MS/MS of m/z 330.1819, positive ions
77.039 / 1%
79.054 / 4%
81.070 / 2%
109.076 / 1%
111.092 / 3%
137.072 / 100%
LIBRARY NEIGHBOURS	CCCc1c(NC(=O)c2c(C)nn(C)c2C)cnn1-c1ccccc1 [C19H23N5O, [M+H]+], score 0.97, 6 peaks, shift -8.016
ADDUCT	[M+H]+
CANDIDATE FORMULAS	C11H29ClN5O2P (-0.4 ppm), C12H29Cl2N5O (-0.9 ppm), C18H23N3O3 (+2.1 ppm), C12H25F2N3O5 (-4.9 ppm); 35 CHNOPSFCl formulas within 10 ppm
FORMULA	C18H23N3O3
FRAGMENTS	137.072 C7H9N2O+
SMILES	COC(=O)c1ccc(C(C)C)c(NC(=O)c2c(C)nn(C)c2C)c1
INSTRUMENT	Bruker timsTOF Pro 2
COLLISION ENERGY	60 eV
CCS	177.8
